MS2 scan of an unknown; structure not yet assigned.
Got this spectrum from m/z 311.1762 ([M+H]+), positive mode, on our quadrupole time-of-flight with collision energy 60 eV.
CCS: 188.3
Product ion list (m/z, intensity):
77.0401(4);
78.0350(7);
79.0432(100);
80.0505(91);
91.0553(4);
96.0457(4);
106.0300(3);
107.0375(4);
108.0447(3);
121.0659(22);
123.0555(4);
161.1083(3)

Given [M+H]+, one obtains M = 311.1762 - 1.0073 = 310.1689 Da.
Note: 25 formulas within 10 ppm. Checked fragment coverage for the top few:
C16H23FN2O3 -1.1 ppm, 100%
C19H22N2O2 +2.6 ppm, 100%
C12H19FN8O +7.5 ppm, 100%
C16H26N2O2S -8.3 ppm, 100%
C19H22N2O2 and C16H23FN2O3 tie on the fragments. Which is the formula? C19H22N2O2 (+2.6 ppm, RDBE 10).
Main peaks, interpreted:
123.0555 C6H7N2O+, loss of C13H16O
121.0659 C8H9O+, loss of C11H14N2O; methoxybenzyl
107.0375 C6H5NO+, loss of C13H18NO
96.0457 C5H6NO+, loss of C14H17NO
91.0553 C7H7+, loss of C12H16N2O2; benzyl/tropylium
80.0505 C5H6N+, loss of C14H17NO2
79.0432 C5H5N+, loss of C14H18NO2
78.0350 C5H4N+, loss of C14H19NO2
77.0401 C6H5+, loss of C13H18N2O2; phenyl
Likely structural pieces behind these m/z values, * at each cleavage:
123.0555 *N(*)C(=O)c1ccncc1
121.0659 *Cc1ccc(OC)cc1
107.0375 *C(=O)c1ccncc1
91.0553 *Cc1ccc(*)cc1
Formula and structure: C19H22N2O2; COc1ccc(CC2CCN(C(=O)c3ccncc3)CC2)cc1
